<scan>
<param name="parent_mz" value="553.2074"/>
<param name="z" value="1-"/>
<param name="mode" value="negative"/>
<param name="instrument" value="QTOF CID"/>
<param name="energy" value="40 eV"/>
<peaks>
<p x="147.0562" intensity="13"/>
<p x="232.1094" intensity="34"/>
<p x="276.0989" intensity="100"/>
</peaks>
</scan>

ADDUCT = [2M-H]-
FORMULA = C13H15N3O4
SMILES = CCC(NC(=O)c1ccc2[nH]c(=O)n(C)c2c1)C(=O)O
